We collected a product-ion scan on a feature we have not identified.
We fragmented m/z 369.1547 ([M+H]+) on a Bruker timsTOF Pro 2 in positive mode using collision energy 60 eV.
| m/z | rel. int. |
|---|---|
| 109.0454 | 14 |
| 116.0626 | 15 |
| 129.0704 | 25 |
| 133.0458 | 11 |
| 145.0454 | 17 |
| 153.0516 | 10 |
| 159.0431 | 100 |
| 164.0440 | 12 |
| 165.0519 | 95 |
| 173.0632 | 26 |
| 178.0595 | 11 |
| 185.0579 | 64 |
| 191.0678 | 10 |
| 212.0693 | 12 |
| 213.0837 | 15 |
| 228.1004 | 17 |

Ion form [M+H]+; neutral M computed as 369.1547 - 1.0073 = 368.1474.
Elemental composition C17H19F3N4O2 (+3.8 ppm, RDBE 9), picked from 86 formulas within 10 ppm.
Consistent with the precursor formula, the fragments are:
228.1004 C12H13F3N+, loss of C5H7N3O2
212.0693 C11H9F3N+, loss of C6H11N3O2
185.0579 C10H8F3+, loss of C7H12N4O2
129.0704 C10H9+, loss of C7H11F3N4O2
Substructure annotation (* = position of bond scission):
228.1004 *N1CCC(C)(c2ccc(C(F)(F)F)cc2)C1
212.0693 *N1CCC(*)(c2ccc(C(F)(F)F)cc2)C1
What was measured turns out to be Cc1nonc1CNC(=O)N1CCC(C)(c2ccc(C(F)(F)F)cc2)C1, i.e. C17H19F3N4O2.
Be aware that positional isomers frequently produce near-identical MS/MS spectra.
